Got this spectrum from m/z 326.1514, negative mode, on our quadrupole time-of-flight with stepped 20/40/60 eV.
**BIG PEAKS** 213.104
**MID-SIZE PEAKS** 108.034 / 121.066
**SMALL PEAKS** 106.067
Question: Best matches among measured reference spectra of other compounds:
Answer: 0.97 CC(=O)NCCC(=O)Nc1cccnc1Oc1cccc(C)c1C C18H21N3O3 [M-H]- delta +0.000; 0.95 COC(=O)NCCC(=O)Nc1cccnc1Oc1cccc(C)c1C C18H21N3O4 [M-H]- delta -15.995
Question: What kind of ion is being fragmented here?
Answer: [M-H]-
Question: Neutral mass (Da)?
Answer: 327.1583
Question: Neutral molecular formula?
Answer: C18H21N3O3
Question: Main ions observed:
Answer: 213.104 C13H13N2O-, 121.066 C8H9O-, 108.034 C5H4N2O-
Question: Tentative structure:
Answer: CC(=O)N(C)CC(=O)Nc1cccnc1Oc1cccc(C)c1C
Question: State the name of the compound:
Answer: N-[2-(2,3-dimethylphenoxy)pyridin-3-yl]-2-(N-methylacetamido)acetamide
